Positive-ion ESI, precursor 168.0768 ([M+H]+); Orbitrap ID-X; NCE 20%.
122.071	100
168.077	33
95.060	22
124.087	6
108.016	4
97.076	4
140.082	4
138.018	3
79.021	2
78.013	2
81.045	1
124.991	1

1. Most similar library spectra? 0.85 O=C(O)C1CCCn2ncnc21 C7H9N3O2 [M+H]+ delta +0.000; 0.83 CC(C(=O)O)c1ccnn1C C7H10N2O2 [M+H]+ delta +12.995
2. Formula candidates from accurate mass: C7H9N3O2 (+0.3 ppm)
3. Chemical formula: C7H9N3O2
4. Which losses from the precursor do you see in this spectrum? CO2 (carbon dioxide) to 124.087; CH2O2 (formic acid (or H2O + CO)) to 122.071
5. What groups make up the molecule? carboxylic acid; pyrimidine
6. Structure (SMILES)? c1(NC)nc(C)cc(C(=O)O)n1
